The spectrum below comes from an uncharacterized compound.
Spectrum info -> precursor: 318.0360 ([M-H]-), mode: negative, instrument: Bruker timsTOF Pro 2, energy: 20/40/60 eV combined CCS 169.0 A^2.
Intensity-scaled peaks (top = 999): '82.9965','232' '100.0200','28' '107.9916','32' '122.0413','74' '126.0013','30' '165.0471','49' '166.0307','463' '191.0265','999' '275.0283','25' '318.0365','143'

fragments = 191.0265 C9H4FN2O2-, 165.0471 C8H6FN2O-, 122.0413 C7H5FN-, 82.9965 C4H3S-
formula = C14H10FN3O3S
smiles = c1cc(C(C(N)=O)n2nc(-c3cccs3)oc2=O)ccc1F
name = 2-(4-fluorophenyl)-2-[2-oxo-5-(thiophen-2-yl)-2,3-dihydro-1,3,4-oxadiazol-3-yl]acetamide
